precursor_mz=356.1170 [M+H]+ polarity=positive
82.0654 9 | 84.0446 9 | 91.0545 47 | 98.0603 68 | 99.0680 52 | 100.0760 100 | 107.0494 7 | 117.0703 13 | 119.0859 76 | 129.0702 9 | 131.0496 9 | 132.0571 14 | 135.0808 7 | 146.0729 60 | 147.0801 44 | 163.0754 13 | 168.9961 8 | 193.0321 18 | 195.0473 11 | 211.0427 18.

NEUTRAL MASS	355.1090
FORMULA	C16H21NO6S
FRAGMENTS	146.0729 C10H10O+; 119.0859 C9H11+; 100.0760 C5H10NO+; 99.0680 C5H9NO+; 98.0603 C5H8NO+
SMILES	CC1OCCN(S(=O)(=O)c2cccc3c2OC(C)(C)C3)C1C(=O)O
INSTRUMENT	Bruker timsTOF Pro 2
COLLISION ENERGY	40 eV
CCS	170.5
